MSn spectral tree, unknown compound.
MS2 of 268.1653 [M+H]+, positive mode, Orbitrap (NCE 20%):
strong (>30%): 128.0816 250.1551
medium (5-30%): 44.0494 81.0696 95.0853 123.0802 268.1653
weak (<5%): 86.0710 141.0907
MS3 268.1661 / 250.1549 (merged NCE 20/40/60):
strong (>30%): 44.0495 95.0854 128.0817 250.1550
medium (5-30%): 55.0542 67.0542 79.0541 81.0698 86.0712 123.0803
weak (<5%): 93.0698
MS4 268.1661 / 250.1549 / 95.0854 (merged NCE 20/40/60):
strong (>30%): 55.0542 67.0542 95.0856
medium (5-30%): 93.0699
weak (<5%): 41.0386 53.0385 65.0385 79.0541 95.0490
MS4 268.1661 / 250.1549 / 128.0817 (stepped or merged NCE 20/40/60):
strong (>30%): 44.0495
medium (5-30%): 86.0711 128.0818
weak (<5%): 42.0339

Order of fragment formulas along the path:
C13H22N3O3+, minus H2O gives C13H20N3O2+, minus C6H9N3O2 gives C7H11+
C13H22N3O3+, minus H2O gives C13H20N3O2+, minus C8H10O gives C5H10N3O+
Chemical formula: C13H21N3O3
Inferred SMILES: Cc1nc(CN(C)C(=O)CC2CCCCC2O)no1
